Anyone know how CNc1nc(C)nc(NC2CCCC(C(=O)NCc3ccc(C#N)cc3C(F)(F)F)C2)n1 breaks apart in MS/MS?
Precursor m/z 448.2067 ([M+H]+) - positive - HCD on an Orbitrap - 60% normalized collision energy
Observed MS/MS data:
tall (30-100%) | 140.0930 [C5H10N5+]; 184.0371 [C9H5F3N+]
medium (5-30%) | 55.0541 [C4H7+]; 57.0446; 59.0603; 81.0697 [C6H9+]; 82.0398; 99.0663; 166.0725; 207.0910 [C14H11N2+]; 208.0952; 248.1509 [C12H18N5O+]
short (0-5%) | 83.0853 [C6H11+]; 162.0350; 220.1561 [C11H18N5+]
